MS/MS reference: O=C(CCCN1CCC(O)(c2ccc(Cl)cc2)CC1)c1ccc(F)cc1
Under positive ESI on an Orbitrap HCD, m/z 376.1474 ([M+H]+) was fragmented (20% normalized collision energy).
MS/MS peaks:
strong (>30%): 165.0712 [C10H10FO+] 376.1477 [C21H24ClFNO2+]
medium (5-30%): 358.1368 [C21H22ClFNO+]
weak (<5%): 123.0245 [C7H4FO+] 194.0733 [C11H13ClN+] 194.0979 [C11H13FNO+]
